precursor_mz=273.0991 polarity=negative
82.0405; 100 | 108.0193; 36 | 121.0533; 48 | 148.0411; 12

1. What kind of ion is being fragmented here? [M-H]-
2. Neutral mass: 274.1066
3. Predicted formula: C13H14N4O3
4. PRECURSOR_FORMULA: C13H13N4O3-
5. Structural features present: amide; methoxy; benzene ring; pyrazole
6. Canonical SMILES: COc1ccc(C)cc1NC(=O)C(=O)Nc1cc[nH]n1
7. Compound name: N'-(2-methoxy-5-methylphenyl)-N-(1H-pyrazol-3-yl)ethanediamide
8. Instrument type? Bruker timsTOF Pro 2
9. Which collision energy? 60 eV
10. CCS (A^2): 175.5
